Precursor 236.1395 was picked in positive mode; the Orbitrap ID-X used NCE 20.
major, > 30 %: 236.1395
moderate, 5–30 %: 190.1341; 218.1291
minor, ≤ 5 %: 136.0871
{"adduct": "[M+H]+", "candidate_formulas": "C12H17N3O2 (+0.6 ppm), C9H18FN3O3 (-4.2 ppm), C7H18ClN7 (+4.3 ppm)", "formula": "C12H17N3O2", "neutral_losses": "H2O (water) to 218.1291; CH2O2 (formic acid (or H2O + CO)) to 190.1341", "smiles": "O=C(O)C1CCN(c2nc(C)cc(C)n2)CC1"}
